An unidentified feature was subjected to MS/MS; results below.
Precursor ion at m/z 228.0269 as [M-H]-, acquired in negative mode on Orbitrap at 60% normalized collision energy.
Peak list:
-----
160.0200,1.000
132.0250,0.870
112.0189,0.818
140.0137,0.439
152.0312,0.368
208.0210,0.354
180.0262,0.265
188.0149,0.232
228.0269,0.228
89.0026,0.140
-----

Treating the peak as [M-H]- leaves a neutral of 228.0269 + 1.0073 = 229.0342 Da.
Of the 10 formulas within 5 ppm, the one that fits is C10H6F3NO2 (-3.9 ppm, RDBE 7).
Explaining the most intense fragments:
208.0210 C10H4F2NO2-, loss of hydrogen fluoride (FH)
180.0262 C9H4F2NO-, loss of CHFO
160.0200 C9H3FNO-, loss of CH2F2O
140.0137 C9H2NO-, loss of CH3F3O
112.0189 C8H2N-, loss of C2H3F3O2
Output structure Nc1ccc2c(C(F)(F)F)cc(=O)oc2c1, formula C10H6F3NO2.
Molecule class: Phenylpropanoids and polyketides > Coumarins and derivatives
